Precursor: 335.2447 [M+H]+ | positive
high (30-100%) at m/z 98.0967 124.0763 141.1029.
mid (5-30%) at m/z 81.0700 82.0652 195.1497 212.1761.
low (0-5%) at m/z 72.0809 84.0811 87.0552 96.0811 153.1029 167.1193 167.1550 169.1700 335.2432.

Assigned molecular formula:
C18H30N4O2
Which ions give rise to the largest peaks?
212.1761 C11H22N3O+; 195.1497 C11H19N2O+; 167.1550 C10H19N2+; 141.1029 C7H13N2O+; 124.0763 C7H10NO+; 98.0967 C6H12N+; 82.0652 C5H8N+; 81.0700 C6H9+
SMILES:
Cc1onc(C)c1C(C)NC(=O)N1CCCCC(N2CCCC2)C1
Instrument:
Bruker timsTOF Pro 2
Collision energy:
40 eV
Collision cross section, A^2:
179.8
